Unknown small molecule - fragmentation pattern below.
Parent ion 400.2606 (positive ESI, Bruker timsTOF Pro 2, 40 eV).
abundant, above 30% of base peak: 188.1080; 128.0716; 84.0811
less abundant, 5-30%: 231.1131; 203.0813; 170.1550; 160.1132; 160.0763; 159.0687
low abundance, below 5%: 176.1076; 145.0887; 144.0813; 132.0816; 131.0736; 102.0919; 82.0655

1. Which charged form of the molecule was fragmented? [M+H]+
2. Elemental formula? C23H33N3O3
3. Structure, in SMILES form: CCOc1cccc2[nH]cc(CCNC(=O)N3CCC(OC4CCCC4)CC3)c12
